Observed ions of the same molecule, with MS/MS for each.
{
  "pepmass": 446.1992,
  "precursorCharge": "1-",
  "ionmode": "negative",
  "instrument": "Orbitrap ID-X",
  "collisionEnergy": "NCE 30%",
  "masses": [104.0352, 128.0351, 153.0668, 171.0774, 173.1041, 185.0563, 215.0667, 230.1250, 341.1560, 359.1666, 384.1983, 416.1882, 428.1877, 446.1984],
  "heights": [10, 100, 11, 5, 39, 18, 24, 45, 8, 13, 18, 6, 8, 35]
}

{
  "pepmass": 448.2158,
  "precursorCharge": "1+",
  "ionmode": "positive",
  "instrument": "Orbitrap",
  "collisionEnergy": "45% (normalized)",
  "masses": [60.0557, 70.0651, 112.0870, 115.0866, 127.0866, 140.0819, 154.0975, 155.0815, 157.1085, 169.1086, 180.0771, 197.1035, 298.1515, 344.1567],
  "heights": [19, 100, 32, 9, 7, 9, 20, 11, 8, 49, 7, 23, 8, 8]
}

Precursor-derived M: 447.2065 from 446.1992 as [M-H]-, 447.2085 from 448.2158 as [M+H]+.
1. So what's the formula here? C16H29N7O8
2. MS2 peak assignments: from the [M-H]- precursor, 384.1983 C15H26N7O5-, 359.1666 C13H23N6O6-, 215.0667 C8H11N2O5-, 185.0563 C7H9N2O4-, 128.0351 C5H6NO3-
3. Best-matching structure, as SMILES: NC(N)=NCCCC(N)C(=O)NCC(=O)NC(CCC(=O)O)C(=O)NC(CO)C(=O)O
4. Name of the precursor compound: Arg-gly-glu-ser
